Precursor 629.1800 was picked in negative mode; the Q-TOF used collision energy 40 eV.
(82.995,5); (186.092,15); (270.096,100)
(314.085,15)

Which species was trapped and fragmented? [2M-H]-
Give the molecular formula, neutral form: C17H17NO3S
What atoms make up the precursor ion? C34H33N2O6S2-
Fragment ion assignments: 314.085 C17H16NO3S-; 270.096 C16H16NOS-; 186.092 C12H12NO-; 82.995 C4H3S-
Annotated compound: 4-phenyl-1-(thiophene-2-carbonyl)piperidine-4-carboxylic acid
Structure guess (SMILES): O=C(c1cccs1)N1CCC(C(=O)O)(c2ccccc2)CC1
